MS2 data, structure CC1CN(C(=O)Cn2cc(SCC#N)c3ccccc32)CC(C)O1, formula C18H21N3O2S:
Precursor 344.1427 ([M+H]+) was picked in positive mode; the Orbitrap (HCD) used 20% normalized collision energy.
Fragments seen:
116.107 4
162.037 4
180.113 4
189.024 4
190.032 9
201.048 25
229.043 100
303.116 13
344.141 71
